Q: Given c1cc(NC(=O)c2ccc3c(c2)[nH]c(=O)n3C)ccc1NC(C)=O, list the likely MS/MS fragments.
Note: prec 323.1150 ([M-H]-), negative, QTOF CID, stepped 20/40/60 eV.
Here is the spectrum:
strong (>30%): 147.056 [C8H7N2O-] 281.105 [C15H13N4O2-] 323.116 [C17H15N4O3-]
medium (5-30%): 132.033 [C7H4N2O-] 146.049 [C8H6N2O-]
weak (<5%): 175.051 [C9H7N2O2-]
Collision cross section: 187.4
